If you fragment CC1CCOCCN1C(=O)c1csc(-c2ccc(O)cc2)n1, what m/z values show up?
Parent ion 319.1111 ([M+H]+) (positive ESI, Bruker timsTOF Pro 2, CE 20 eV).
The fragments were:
[204.0121, 319] "C10H6NO2S+"|[222.0227, 61]|[247.0542, 396] "C12H11N2O2S+"|[265.0647, 191] "C12H13N2O3S+"|[277.0649, 107] "C13H13N2O3S+"|[319.1127, 1000] "C16H19N2O3S+"
